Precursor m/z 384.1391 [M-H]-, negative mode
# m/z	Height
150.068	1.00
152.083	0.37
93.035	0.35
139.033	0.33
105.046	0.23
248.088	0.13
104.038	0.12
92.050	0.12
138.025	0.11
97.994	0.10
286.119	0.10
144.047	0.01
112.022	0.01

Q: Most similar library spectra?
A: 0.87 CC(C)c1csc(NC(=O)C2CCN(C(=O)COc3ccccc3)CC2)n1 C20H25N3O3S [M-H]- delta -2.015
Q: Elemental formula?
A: C20H23N3O3S
Q: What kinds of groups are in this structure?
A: amide; benzene ring; piperidine; thiazole
Q: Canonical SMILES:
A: O=C(Nc1nc(C2CC2)cs1)C1CCN(C(=O)COc2ccccc2)CC1
Q: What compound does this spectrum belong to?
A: N-(4-cyclopropyl-1,3-thiazol-2-yl)-1-(2-phenoxyacetyl)piperidine-4-carboxamide
Q: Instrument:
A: Bruker timsTOF Pro 2
Q: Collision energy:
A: 60 eV
Q: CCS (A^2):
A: 203.2
